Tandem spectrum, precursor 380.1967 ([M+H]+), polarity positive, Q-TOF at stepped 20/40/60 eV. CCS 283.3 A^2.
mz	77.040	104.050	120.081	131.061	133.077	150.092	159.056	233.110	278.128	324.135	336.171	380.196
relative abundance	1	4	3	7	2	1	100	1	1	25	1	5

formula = C22H25N3O3
groups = ester; amide; benzene ring; pyridine; pyrazole
smiles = Cc1ccn2ncc(C(=O)NC(Cc3ccccc3)C(=O)OC(C)(C)C)c2c1
